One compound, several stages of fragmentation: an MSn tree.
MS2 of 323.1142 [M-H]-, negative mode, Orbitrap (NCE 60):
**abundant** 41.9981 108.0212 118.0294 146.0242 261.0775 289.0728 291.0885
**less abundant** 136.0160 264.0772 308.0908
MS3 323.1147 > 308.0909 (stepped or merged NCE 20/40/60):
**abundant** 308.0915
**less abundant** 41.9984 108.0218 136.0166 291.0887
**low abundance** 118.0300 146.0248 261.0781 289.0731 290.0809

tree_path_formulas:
C17H15N4O3- -(CH3)-> C16H12N4O3-
Which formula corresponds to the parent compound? C17H16N4O3. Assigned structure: COc1ccc(O)c(C(=O)NCc2ccc(-n3ccnc3)nc2)c1.
